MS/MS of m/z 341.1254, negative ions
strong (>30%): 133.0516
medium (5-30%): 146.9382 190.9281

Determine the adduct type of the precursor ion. [M-H]-. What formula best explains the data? C17H18N4O4. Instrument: Orbitrap ID-X. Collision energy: 20% (normalized).
